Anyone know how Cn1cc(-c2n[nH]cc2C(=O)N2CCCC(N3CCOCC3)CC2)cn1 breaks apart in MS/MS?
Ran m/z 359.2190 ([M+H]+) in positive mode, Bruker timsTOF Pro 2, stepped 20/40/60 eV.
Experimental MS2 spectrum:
[98.097=49 119.061=2 120.056=8 132.056=2 134.035=5 148.051=16 160.039=2 175.062=100 272.151=20 359.220=90]
Ion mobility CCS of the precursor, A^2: 178.5
